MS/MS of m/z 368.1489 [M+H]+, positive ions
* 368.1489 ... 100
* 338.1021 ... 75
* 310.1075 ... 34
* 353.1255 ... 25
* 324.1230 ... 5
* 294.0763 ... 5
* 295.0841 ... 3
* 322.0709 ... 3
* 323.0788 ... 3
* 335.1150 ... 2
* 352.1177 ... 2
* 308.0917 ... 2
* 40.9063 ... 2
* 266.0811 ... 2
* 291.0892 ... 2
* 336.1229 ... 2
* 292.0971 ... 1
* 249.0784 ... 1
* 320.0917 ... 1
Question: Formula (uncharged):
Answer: C21H21NO5
Question: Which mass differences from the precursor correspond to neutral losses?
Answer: CH3 (a methyl radical) to 353.1255
Question: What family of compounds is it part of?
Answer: Organoheterocyclic compounds / Isoquinolines and derivatives
Question: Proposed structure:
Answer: COc1cc2c(cc1OC)-c1cc3ccc(OC)c(OC)c3c(=O)n1CC2
Question: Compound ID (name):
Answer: Oxypalmatine
Question: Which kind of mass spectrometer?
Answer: Orbitrap ID-X, MSn scans merged into one pseudo-MS2
Question: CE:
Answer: merged NCE 20/40/45/60
